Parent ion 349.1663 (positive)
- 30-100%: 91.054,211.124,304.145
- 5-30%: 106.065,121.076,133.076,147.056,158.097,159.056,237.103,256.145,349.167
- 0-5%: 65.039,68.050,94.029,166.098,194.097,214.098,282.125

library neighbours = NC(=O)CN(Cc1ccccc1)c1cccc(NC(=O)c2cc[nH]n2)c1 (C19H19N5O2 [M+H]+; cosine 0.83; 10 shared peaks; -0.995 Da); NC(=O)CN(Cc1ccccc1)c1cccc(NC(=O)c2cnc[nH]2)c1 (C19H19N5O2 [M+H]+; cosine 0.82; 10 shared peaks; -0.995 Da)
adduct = [M+H]+
neutral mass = 348.1586
candidate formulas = C20H20N4O2 (+1.1 ppm), C17H24ClF3N2 (+2.9 ppm), C12H24N6O4S (+3.0 ppm); 62 CHNOPSFCl formulas within 10 ppm
formula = C20H20N4O2
fragments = 304.145 C19H18N3O+; 211.124 C14H15N2+; 91.054 C7H7+
diagnostic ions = 91.054 = benzyl/tropylium
smiles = NC(=O)CN(Cc1ccccc1)c1cccc(NC(=O)c2ccc[nH]2)c1
instrument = Bruker timsTOF Pro 2
collision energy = 20/40/60 eV combined
ccs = 188.1
